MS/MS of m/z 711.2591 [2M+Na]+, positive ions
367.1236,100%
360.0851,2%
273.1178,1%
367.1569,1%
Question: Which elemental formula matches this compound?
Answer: C16H19F3N2O3
Question: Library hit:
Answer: 3-{7-oxabicyclo[2.2.1]heptan-2-yl}-1-[2,2,2-trifluoro-1-(4-methoxyphenyl)ethyl]urea
Question: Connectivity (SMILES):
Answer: COc1ccc(C(NC(=O)NC2CC3CCC2O3)C(F)(F)F)cc1
Question: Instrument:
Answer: Bruker timsTOF Pro 2
Question: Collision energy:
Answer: 60 eV
Question: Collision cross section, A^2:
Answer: 256.0
